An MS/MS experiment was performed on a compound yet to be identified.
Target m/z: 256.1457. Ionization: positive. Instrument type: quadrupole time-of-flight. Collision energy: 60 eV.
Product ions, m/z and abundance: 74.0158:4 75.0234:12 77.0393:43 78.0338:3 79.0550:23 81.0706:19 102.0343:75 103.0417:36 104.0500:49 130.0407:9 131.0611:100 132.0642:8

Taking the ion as [M+H-H2O]+, the neutral mass is 256.1457 + 17.0033 = 273.1490 Da.
Candidates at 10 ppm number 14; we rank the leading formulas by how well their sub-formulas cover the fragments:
C15H19N3O2 +4.6 ppm, 98%
C12H20FN3O3 +0.4 ppm, 50%
C13H24NO3P -1.4 ppm, 50%
Fragment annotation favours C15H19N3O2, with a +4.6 ppm error and RDBE of 8.
Diagnostic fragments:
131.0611 C8H7N2+, loss of C7H11NO
104.0500 C7H6N+, loss of C8H12N2O
103.0417 C7H5N+, loss of C8H13N2O
102.0343 C7H4N+, loss of C8H14N2O
81.0706 C6H9+, loss of C9H9N3O
79.0550 C6H7+, loss of C9H11N3O
77.0393 C6H5+, loss of C9H13N3O; phenyl
Possible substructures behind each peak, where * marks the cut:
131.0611 *CNc1ccc(C#N)cc1
104.0500 *c1ccc(C#N)cc1
103.0417 *c1ccc(C#N)cc1
102.0343 *c1ccc(C#N)cc1
ID: N#Cc1ccc(NCC(=O)NCC2(O)CCCC2)cc1  FORMULA: C15H19N3O2
